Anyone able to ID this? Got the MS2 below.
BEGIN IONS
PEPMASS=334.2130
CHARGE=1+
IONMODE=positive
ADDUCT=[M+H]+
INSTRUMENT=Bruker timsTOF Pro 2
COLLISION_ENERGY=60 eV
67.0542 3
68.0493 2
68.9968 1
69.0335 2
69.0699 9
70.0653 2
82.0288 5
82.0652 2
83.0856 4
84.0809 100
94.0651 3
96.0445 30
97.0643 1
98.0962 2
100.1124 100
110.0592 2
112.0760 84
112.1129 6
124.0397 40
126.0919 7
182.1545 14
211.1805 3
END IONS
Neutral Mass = 333.2052
Diagnostic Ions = 84.0809 = tetrahydropyridinium (piperidine type)
Formula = C18H27N3O3
Rdbe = 7
Smiles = Cc1cc(CC(=O)N2CCCC(C(=O)N3CCC(C)CC3)C2)no1
Name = 2-(5-methyl-1,2-oxazol-3-yl)-1-[3-(4-methylpiperidine-1-carbonyl)piperidin-1-yl]ethan-1-one
